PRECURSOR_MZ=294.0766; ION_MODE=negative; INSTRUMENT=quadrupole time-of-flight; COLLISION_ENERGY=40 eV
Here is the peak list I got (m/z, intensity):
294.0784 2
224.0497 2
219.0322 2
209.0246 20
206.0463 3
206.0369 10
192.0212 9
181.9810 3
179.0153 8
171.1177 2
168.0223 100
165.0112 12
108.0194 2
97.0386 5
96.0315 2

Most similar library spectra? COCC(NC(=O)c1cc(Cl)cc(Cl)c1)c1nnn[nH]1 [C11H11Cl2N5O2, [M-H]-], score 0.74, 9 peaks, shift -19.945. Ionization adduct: [M-H]-. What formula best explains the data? C12H14ClN5O2. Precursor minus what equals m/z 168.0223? C4H6N4O. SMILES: [nH]1nnnc1C(COC)NC(=O)c1ccc(C)c(Cl)c1.
